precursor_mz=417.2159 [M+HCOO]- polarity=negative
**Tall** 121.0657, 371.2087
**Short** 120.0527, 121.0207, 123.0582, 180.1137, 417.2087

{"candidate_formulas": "C17H29FN4O4 (+1.1 ppm), C12H30ClFN8O2 (+3.4 ppm), C20H28N4O3 (+4.2 ppm); 47 CHNOPSFCl formulas within 10 ppm", "formula": "C20H28N4O3", "fragments": "371.2087 C20H27N4O3-, 121.0657 C8H9O-", "rdbe": "9", "smiles": "Cc1cc(C)cc(OCCNC(=O)N2CCOC(C)(c3cnn(C)c3)C2)c1", "instrument": "Bruker timsTOF Pro 2", "collision_energy": "20/40/60 eV combined", "ccs": "204.8"}
